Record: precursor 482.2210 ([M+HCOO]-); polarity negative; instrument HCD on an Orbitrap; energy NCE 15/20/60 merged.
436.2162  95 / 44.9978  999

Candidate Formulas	C24H28FN5O2 (+0.2 ppm), C16H29F6N5O2 (+0.6 ppm), C15H31N7O8 (-1.4 ppm); 50 CHNOPSFCl formulas within 5 ppm
Formula	C24H28FN5O2
Smiles	Cc1cc(C)nc(-n2nc(C)c(CC(=O)NC3(c4ccc(F)cc4)CCOCC3)c2C)n1
